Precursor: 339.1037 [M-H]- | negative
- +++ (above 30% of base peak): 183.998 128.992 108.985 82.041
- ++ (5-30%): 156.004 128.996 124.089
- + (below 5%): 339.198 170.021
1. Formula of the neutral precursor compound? C15H18ClFN4O2
2. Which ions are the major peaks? 183.998 C8H4ClFNO-; 156.004 C7H4ClFN-; 128.992 C6H3ClF-; 108.985 C6H2Cl-; 82.041 C3H4N3-
3. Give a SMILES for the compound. CCCn1nccc1NC(=O)NC(CO)c1ccc(Cl)c(F)c1
4. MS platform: Bruker timsTOF Pro 2
5. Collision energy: 40 eV
6. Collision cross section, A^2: 189.5
